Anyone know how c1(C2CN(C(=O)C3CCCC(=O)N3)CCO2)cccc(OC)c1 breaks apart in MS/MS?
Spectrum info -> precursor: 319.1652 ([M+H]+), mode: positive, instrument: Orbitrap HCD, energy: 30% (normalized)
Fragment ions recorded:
m/z 44.0495=9, 72.0443=7, 98.0600=89, 176.1070=4, 194.1174=100, 197.0919=35, 222.1126=5, 230.1175=7, 319.1651=6
